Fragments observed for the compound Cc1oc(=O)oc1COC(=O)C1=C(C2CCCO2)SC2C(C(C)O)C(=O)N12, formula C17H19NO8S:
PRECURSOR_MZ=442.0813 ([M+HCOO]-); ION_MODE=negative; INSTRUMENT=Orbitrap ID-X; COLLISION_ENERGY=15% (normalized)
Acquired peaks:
44.998:471 85.029:38 141.025:43 152.017:27 180.066:107 196.043:326 222.022:150 222.059:61 240.033:116 240.069:117 266.048:177 282.007:90 326.033:39 352.048:999 396.075:69 398.090:64
